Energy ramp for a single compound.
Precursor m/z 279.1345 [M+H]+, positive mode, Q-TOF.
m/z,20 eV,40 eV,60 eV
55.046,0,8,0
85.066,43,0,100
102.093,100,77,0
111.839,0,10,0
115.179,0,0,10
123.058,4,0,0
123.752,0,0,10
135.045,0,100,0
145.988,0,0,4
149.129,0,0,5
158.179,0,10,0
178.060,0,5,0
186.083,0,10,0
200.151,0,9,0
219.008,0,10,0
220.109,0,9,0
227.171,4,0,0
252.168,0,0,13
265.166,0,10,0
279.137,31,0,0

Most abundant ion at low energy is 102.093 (C5H12NO+); at high energy it is 85.066 (C5H9O+).
Fragments: 135.045 C8H7O2+, 102.093 C5H12NO+, 85.066 C5H9O+
Formula: C14H18N2O4
Smiles: O=C(NCc1ccc(C(=O)O)cc1)NC1CCCOC1
